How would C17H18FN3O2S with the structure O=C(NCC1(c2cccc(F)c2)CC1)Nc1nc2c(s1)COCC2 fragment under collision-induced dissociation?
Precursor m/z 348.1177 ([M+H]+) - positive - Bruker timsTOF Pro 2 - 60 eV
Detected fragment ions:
127.0329	100
109.0452	10
157.0435	9
100.0220	8
153.0120	7
121.0450	2
68.0499	2
CCS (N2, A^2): 178.8
